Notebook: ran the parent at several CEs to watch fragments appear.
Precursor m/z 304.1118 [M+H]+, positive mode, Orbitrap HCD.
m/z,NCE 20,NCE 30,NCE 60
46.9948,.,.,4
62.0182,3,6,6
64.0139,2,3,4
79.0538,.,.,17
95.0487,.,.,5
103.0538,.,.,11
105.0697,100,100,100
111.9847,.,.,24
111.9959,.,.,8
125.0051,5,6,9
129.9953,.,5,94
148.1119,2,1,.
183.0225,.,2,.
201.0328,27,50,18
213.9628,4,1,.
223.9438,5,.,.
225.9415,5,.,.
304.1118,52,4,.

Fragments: 111.9847 C4H2NOS+, 105.0697 C8H9+, 103.0538 C8H7+, 79.0538 C6H7+
Formula: C15H17N3O2S
Smiles: CCNC(=O)c1nc(C(=O)NCCc2ccccc2)cs1
Name: N2-ETHYL-N4-(2-PHENYLETHYL)-1,3-THIAZOLE-2,4-DICARBOXAMIDE
